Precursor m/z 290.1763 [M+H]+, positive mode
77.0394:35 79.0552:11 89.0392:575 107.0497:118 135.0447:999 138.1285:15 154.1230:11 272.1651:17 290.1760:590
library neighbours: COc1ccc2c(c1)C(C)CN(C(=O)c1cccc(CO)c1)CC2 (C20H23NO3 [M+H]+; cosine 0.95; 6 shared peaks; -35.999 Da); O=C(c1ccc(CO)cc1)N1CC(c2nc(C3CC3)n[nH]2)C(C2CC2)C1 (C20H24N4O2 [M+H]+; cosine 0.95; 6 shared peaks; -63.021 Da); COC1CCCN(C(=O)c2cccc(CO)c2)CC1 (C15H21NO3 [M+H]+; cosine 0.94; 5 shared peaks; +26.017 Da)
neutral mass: 289.1678
formula: C17H23NO3
precursor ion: C17H24NO3+
groups: amide, alcohol, benzene ring, piperidine
smiles: O=C(c1cccc(CO)c1)N1CCC(C2CCCO2)CC1
instrument: Bruker timsTOF Pro 2
collision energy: stepped 20/40/60 eV
